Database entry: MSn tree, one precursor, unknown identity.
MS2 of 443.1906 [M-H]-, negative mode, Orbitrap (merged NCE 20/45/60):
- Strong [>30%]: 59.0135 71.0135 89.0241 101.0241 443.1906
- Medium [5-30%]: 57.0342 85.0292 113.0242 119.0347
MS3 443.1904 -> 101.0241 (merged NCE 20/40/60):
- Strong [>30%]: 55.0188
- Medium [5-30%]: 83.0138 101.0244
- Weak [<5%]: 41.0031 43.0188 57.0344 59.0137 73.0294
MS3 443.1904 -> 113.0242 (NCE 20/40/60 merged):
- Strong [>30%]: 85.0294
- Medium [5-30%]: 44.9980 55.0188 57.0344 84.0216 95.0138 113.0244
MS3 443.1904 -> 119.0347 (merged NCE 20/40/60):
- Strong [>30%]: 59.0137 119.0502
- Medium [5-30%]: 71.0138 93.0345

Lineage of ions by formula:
C21H31O10- -(C17H26O7)-> C4H5O3-
C21H31O10- -(C16H26O7)-> C5H5O3-
C21H31O10- -(C17H24O6)-> C4H7O4-
{"formula": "C21H32O10", "np_class": "Terpenoids > Apocarotenoids", "smiles": "CC(C=CC1(O)C2(C)COC1(C)CC(OC1OC(CO)C(O)C(O)C1O)C2)=CC(=O)O"}
